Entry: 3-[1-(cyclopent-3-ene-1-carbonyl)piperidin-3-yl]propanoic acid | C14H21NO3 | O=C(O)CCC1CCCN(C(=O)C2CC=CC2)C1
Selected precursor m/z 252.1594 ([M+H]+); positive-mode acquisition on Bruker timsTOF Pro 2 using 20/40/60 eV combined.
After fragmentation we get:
strong (>30%): 252.160 [C14H22NO3+] 140.108 [C8H14NO+] 96.082 [C6H10N+]
medium (5-30%): 158.119 [C8H16NO2+]
weak (<5%): 138.093 [C8H12NO+] 95.086 [C7H11+] 95.050 [C6H7O+] 81.071 [C6H9+]
Ion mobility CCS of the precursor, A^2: 154.7
